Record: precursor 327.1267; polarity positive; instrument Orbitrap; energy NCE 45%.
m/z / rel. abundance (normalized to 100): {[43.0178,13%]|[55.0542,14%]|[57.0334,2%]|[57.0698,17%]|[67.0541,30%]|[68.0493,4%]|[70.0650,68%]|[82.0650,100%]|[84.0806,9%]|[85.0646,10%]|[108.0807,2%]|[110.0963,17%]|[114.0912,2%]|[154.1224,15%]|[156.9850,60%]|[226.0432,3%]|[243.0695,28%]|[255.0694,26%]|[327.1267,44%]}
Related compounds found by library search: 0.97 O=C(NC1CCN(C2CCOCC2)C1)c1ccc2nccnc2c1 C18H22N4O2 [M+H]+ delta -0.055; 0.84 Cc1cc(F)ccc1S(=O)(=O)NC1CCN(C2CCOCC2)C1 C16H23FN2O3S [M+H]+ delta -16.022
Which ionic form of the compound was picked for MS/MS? [M+H]+
Candidate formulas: C16H20ClFN2O2 (-1.0 ppm), C17H24ClO2P (-2.5 ppm), C18H19N2O2P (+3.1 ppm), C11H23ClN4O3S (+4.6 ppm); 26 CHNOPSFCl formulas within 5 ppm
Based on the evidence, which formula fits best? C16H20ClFN2O2
Main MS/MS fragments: 156.9850 C7H3ClFO+; 82.0650 C5H8N+; 70.0650 C4H8N+
Which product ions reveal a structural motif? 70.0650 = pyrrolinium (proline/pyrrolidine immonium), 57.0698 = butyl cation
functional_groups: amide; tertiary amine; benzene ring; pyrrolidine; aryl fluoride; aryl chloride
Propose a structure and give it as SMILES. O=C(NC1CCN(C2CCOCC2)C1)c1ccc(F)cc1Cl
